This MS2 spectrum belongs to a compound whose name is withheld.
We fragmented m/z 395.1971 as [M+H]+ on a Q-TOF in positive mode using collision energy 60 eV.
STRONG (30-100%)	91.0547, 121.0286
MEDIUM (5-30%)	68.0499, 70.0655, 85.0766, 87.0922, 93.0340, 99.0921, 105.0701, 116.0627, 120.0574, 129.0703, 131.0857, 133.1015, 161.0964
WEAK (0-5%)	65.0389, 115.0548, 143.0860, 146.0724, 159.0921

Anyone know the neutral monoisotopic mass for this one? 394.1893. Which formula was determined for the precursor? C23H27N2O4+. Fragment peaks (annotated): 161.0964 C11H13O+; 121.0286 C7H5O2+; 91.0547 C7H7+. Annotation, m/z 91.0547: C7H7+. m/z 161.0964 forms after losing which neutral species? C12H14N2O3. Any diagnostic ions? 91.0547 = benzyl/tropylium. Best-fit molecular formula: C23H26N2O4. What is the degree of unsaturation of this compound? 12. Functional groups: amide, phenol, benzene ring, piperazine. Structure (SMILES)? O=C(COc1ccc2c(c1)CCCC2)N1CCN(C(=O)c2ccccc2O)CC1. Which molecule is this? 1-[4-(2-hydroxybenzoyl)piperazin-1-yl]-2-(5,6,7,8-tetrahydronaphthalen-2-yloxy)ethan-1-one.
